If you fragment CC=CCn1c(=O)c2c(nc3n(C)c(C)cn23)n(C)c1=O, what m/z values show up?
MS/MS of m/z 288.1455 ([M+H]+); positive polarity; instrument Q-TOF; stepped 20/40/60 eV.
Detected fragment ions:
234.099 -- 999 | 288.146 -- 341 | 163.098 -- 256 | 191.093 -- 207 | 122.072 -- 198 | 246.099 -- 119 | 136.087 -- 97 | 176.070 -- 88 | 216.088 -- 62 | 95.060 -- 46 | 149.082 -- 44 | 188.094 -- 41 | 135.079 -- 40 | 190.109 -- 36 | 175.088 -- 35 | 121.062 -- 34 | 147.068 -- 33 | 148.076 -- 32 | 120.056 -- 25 | 110.071 -- 24
Ion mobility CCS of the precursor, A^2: 163.7
